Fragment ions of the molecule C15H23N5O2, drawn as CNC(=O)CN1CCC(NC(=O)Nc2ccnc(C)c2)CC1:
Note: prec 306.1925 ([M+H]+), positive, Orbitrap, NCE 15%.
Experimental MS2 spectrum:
109.0758 (0.05) C6H9N2+; 135.0551 (0.51) C7H7N2O+; 155.1177 (0.04) C8H15N2O+; 172.1443 (1.00) C8H18N3O+; 198.1235 (0.04) C9H16N3O2+;
306.1924 (0.05) C15H24N5O2+
